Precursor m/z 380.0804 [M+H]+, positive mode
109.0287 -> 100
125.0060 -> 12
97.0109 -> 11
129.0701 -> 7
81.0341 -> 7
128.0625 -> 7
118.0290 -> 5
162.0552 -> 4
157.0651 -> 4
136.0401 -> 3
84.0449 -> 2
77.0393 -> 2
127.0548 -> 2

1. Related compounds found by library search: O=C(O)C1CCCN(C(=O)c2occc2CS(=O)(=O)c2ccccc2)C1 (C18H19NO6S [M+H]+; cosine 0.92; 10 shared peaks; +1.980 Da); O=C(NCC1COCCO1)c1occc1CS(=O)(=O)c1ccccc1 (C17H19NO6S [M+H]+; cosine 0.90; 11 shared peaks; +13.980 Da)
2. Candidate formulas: C17H17NO7S (+1.5 ppm), C11H19ClN7O2PS (-4.2 ppm), C13H11ClFN9O2 (+6.1 ppm), C17H13F3N3O2P (+8.9 ppm); 149 CHNOPSFCl formulas within 10 ppm
3. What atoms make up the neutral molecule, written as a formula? C17H17NO7S
4. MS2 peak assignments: 162.0552 C9H8NO2+; 125.0060 C6H5OS+; 118.0290 C7H4NO+; 109.0287 C6H5O2+; 97.0109 C5H5S+; 81.0341 C5H5O+
5. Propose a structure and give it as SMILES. O=C(O)C1CN(C(=O)c2occc2CS(=O)(=O)c2ccccc2)CCO1
6. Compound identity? 4-{3-[(benzenesulfonyl)methyl]furan-2-carbonyl}morpholine-2-carboxylic acid
7. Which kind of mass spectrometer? Bruker timsTOF Pro 2
8. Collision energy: 60 eV
9. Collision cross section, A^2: 181.1
